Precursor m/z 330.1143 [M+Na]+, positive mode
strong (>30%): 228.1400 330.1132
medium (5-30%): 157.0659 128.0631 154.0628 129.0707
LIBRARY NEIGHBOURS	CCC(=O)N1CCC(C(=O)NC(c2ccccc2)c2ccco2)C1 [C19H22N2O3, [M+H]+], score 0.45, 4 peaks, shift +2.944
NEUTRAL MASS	307.1242
FORMULA	C16H21NO3S
RDBE	7
SMILES	CC(CS(C)(=O)=O)N(C)C(=O)c1ccc2c(c1)CCC=C2
INSTRUMENT	Bruker timsTOF Pro 2
COLLISION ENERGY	stepped 20/40/60 eV
CCS	233.2
